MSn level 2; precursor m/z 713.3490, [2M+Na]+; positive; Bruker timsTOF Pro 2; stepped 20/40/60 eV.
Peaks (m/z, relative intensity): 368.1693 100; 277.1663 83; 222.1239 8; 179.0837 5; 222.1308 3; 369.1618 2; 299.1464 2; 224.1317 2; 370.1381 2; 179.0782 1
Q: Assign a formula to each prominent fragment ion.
368.1693 C17H23N5NaO3+, 277.1663 C14H21N4O2+, 222.1239 C11H16N3O2+
Neutral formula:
C17H23N5O3
Number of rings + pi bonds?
9
Please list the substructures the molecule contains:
amide, tertiary amine, piperazine, pyrazole
Structure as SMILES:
CC1Cc2c(C(=O)N3CCN(Cc4ccon4)CC3)n[nH]c2C(C)O1
